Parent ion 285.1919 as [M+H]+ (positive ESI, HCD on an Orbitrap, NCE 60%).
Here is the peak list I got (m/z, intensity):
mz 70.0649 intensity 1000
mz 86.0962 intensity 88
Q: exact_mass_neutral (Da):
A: 284.1848
Q: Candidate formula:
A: C13H24N4O3
Q: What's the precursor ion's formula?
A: C13H25N4O3+
Q: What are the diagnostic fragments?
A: 86.0962 = leucine/isoleucine immonium; 70.0649 = pyrrolinium (proline/pyrrolidine immonium)
Q: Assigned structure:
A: CC(C)CC(NC(=O)C1CCCN1)C(=O)NCC(N)=O
Q: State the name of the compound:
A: Melanostatin
Q: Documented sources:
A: Streptomyces clavifer
